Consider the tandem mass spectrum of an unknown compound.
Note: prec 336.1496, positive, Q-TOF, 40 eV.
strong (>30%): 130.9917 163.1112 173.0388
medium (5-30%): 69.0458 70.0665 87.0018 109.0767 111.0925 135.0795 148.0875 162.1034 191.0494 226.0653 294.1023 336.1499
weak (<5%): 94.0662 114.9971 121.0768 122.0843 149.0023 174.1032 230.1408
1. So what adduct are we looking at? [M+H]+
2. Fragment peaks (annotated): 162.1034 C9H12N3+; 130.9917 C3H3N2O2S+; 111.0925 C6H11N2+
3. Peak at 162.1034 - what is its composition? C9H12N3+
4. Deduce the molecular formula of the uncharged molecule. C15H21N5O2S
5. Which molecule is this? N-(4-methyl-5,6,7,8-tetrahydroquinazolin-2-yl)-1-(propan-2-yl)-1H-imidazole-4-sulfonamide
6. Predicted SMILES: Cc1nc(NS(=O)(=O)c2cn(C(C)C)cn2)nc2c1CCCC2
